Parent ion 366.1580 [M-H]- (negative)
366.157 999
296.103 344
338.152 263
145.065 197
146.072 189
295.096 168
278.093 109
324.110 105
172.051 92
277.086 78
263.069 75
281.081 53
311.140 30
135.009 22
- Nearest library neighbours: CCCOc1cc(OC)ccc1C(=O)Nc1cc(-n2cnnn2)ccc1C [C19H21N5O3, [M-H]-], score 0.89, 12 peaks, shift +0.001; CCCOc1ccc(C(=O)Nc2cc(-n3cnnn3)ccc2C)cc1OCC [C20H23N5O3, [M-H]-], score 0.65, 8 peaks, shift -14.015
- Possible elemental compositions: C12H27ClN7O2P (+0.1 ppm), C18H29Cl2F2N (+2.1 ppm), C19H21N5O3 (+2.3 ppm), C19H29NO2S2 (+3.6 ppm), C13H22N9O2P (+5.1 ppm); 54 CHNOPSFCl formulas within 10 ppm
- From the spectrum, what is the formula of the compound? C19H21N5O3
- Losses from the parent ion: C3H6 (propene) to 324.110
- Structure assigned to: 4-methoxy-N-[2-methyl-5-(1H-1,2,3,4-tetrazol-1-yl)phenyl]-2-(propan-2-yloxy)benzamide
- Which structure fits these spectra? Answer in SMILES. COc1ccc(C(=O)Nc2cc(-n3cnnn3)ccc2C)c(OC(C)C)c1
- Instrument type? Bruker timsTOF Pro 2
- CE: 20 eV
- Collision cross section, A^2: 192.7
